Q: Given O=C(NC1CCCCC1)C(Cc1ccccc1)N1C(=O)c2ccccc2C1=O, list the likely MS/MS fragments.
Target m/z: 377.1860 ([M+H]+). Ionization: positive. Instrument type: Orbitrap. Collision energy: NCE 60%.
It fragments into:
55.054 → 6 "C4H7+"
83.085 → 3 "C6H11+"
103.054 → 35 "C8H7+"
130.028 → 10 "C8H4NO+"
195.080 → 4
204.080 → 2 "C15H10N+"
205.064 → 11 "C15H9O+"
223.075 → 9
232.075 → 100 "C16H10NO+"
250.086 → 18 "C16H12NO2+"
